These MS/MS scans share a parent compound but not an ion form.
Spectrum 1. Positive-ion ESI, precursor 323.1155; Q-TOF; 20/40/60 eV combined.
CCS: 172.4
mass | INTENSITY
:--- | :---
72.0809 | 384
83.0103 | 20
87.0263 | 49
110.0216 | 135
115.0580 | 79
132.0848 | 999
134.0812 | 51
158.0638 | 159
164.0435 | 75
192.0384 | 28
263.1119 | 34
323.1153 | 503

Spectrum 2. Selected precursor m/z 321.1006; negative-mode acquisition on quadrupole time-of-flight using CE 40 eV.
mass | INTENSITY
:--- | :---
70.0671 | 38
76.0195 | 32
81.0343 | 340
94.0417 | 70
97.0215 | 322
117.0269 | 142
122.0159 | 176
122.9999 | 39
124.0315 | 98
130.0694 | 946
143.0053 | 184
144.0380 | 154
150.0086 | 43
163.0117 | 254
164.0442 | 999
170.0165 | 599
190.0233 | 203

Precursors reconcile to 322.1082 from 323.1155 as [M+H]+; 322.1079 from 321.1006 as [M-H]-.
- Empirical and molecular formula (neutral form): C12H17F3N4OS
- Major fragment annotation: from the [M+H]+ precursor, 164.0435 C5H5F3N3+; 158.0638 C7H12NOS+; 132.0848 C6H14NS+; 115.0580 C6H11S+; 72.0809 C4H10N+
- Give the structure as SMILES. CC1(C)CN(C(=O)Nc2cnn(CC(F)(F)F)c2)CCS1
- What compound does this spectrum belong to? 2,2-dimethyl-N-[1-(2,2,2-trifluoroethyl)-1H-pyrazol-4-yl]thiomorpholine-4-carboxamide
